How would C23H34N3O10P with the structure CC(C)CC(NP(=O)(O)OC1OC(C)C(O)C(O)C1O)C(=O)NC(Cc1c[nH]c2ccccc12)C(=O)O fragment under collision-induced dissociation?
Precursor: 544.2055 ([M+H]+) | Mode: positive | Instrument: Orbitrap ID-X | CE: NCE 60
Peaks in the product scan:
strong (>30%): 159.092
medium (5-30%): 86.096 110.000 132.081 141.102 146.060 169.076 188.071
